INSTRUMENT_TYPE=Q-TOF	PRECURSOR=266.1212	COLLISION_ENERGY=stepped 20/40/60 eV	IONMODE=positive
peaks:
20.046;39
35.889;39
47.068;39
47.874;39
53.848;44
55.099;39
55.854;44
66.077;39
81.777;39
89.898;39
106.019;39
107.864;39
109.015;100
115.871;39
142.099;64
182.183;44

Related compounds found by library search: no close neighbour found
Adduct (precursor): [M+H]+
Determine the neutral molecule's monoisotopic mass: 265.1136
Formulas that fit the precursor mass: C12H13F2N5 (+0.1 ppm), C14H19NO2S (+1.0 ppm), C11H18ClF2N3 (-6.8 ppm); 12 CHNOPSFCl formulas within 10 ppm
What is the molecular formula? C14H19NO2S
Can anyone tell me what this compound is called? N-cyclobutyl-2-(ethanesulfinyl)-N-methylbenzamide
What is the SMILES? CCS(=O)c1ccccc1C(=O)N(C)C1CCC1
